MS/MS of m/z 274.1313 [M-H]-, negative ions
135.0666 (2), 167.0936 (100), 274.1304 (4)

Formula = C13H17N5O2
Precursor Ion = C13H16N5O2-
Fragments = 167.0936 C7H11N4O-
Rdbe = 8
Smiles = COC1CN(C(=O)c2cc[nH]c2C)CC1c1c[nH]nn1
Instrument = Bruker timsTOF Pro 2
Collision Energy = 20 eV
Ccs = 170.1
